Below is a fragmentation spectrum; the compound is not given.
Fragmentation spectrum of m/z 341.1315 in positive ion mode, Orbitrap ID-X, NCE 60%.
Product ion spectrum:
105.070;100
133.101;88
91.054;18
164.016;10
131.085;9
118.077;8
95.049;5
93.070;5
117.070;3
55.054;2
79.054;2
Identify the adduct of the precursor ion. [M+H]+. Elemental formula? C19H20N2O2S. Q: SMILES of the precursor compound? CC(C)c1ccc(CNC(=O)CSc2nc3ccccc3o2)cc1. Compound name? 2-(1,3-benzoxazol-2-ylsulfanyl)-N-(4-isopropylbenzyl)acetamide.
